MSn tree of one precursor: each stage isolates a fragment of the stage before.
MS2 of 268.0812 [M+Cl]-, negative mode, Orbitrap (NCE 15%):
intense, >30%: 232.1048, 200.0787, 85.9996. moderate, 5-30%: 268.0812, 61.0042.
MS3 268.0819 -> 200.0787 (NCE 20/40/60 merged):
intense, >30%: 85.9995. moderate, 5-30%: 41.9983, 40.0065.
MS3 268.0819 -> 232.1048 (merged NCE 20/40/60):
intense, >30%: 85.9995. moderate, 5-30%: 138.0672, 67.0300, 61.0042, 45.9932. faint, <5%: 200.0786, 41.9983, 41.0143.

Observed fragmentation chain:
C7H15ClN5O4- -(CH5ClO)-> C6H10N5O3-
C7H15ClN5O4- -(ClH)-> C7H14N5O4-
Question: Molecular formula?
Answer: C7H15N5O4
Question: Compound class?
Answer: Amino acids, peptides, and analogues
Question: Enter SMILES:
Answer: COC(=O)C(N)CCCN=C(N)N[N+](=O)[O-]
